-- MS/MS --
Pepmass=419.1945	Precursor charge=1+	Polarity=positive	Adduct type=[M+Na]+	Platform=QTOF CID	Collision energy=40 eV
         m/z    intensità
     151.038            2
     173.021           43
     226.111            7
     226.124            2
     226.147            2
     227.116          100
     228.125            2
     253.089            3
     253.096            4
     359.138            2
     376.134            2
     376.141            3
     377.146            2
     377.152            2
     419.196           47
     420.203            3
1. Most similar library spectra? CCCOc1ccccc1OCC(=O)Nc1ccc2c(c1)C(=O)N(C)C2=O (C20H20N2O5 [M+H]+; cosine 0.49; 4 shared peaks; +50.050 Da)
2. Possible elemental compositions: C14H30FN6O4P (+0.7 ppm), C23H28N2O4 (+0.9 ppm), C23H28F4O (-5.9 ppm); 78 CHNOPSFCl formulas within 10 ppm
3. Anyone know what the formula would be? C23H28N2O4
4. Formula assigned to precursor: C23H28N2NaO4+
5. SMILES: COc1ccc(C(=O)Nc2cc(C(=O)NCC3CC3)ccc2C)c(OC(C)C)c1
